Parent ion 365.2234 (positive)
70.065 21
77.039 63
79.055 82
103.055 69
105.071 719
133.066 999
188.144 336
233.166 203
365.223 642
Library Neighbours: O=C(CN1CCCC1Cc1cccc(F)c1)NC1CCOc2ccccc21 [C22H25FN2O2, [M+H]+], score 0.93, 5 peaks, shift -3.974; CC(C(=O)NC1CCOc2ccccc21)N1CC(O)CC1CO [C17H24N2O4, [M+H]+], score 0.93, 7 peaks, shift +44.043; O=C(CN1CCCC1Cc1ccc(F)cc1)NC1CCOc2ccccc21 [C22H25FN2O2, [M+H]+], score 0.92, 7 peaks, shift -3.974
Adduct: [M+H]+
Candidate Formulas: C21H33O3P (-1.7 ppm), C23H28N2O2 (+2.9 ppm), C15H33ClN6S (-4.0 ppm), C13H32N8S2 (-8.3 ppm), C16H33N2O5P (+9.4 ppm); 33 CHNOPSFCl formulas within 10 ppm
Formula: C23H28N2O2
Fragments: 233.166 C14H21N2O+, 188.144 C13H18N+, 133.066 C9H9O+, 105.071 C8H9+, 79.055 C6H7+
Diagnostic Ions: 77.039 = phenyl, 70.065 = pyrrolinium (proline/pyrrolidine immonium)
Groups: amide; tertiary amine; benzene ring; pyrrolidine
Name: N-(3,4-dihydro-2H-1-benzopyran-4-yl)-2-{2-[(2-methylphenyl)methyl]pyrrolidin-1-yl}acetamide
Smiles: Cc1ccccc1CC1CCCN1CC(=O)NC1CCOc2ccccc21
Instrument: Bruker timsTOF Pro 2
Collision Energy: stepped 20/40/60 eV
Ccs: 190.2
